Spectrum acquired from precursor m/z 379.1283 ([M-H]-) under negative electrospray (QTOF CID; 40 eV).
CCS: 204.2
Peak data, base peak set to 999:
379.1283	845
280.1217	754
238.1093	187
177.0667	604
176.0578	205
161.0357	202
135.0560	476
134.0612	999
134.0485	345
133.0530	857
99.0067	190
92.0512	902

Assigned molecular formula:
C19H19F3N2O3
Report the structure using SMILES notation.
CC(=O)Nc1ccc(C(=O)NCc2ccc(COCC(F)(F)F)cc2)cc1
